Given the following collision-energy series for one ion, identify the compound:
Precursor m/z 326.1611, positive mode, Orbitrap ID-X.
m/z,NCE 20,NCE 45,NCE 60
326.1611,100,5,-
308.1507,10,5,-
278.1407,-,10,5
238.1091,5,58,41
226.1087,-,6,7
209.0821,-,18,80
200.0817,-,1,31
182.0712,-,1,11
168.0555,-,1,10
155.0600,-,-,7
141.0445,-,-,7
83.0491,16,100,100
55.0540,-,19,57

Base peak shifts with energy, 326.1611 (C17H20N5O2+) first, then 83.0491 (C5H7O+) at the top of the ramp.
Q: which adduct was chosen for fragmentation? [M+H]+
Which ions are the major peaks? 308.1507 C17H18N5O+; 278.1407 C16H16N5+; 238.1091 C13H12N5+; 209.0821 C12H9N4+; 83.0491 C5H7O+; 55.0540 C4H7+
Which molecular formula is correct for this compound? C17H19N5O2
Propose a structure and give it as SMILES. Cc1nc(NCC2(O)CCOC2)c2cnn(-c3ccccc3)c2n1
